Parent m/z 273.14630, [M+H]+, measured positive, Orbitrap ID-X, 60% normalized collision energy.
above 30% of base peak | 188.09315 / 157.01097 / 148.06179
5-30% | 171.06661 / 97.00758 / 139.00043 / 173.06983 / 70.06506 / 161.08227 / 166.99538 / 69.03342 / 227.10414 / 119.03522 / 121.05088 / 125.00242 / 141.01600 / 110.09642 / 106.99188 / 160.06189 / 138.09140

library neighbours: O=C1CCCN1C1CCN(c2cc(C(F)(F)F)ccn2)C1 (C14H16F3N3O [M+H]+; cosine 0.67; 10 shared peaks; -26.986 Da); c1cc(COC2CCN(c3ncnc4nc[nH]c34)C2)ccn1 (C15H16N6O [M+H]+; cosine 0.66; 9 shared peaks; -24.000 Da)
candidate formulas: C13H16N6O (+1.7 ppm), C9H21FN2O6 (+2.4 ppm), C10H17FN6O2 (-2.5 ppm), C13H24N2S2 (+3.4 ppm), C11H21N4O2P (-4.4 ppm); 7 CHNOPSFCl formulas within 5 ppm
formula: C13H16N6O
smiles: O=C1CCCN1C1CCN(c2ncnc3nc[nH]c23)C1
